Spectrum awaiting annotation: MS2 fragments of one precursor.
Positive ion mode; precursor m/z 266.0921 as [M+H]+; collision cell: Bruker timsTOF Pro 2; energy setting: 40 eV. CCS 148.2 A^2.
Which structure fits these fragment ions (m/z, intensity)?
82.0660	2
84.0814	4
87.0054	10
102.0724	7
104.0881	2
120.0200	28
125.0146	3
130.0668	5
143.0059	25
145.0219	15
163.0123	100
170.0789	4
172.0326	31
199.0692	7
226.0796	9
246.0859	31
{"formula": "C10H11F4N3O", "smiles": "O=C(c1[nH]ncc1C(F)(F)F)N1CCC(F)CC1"}
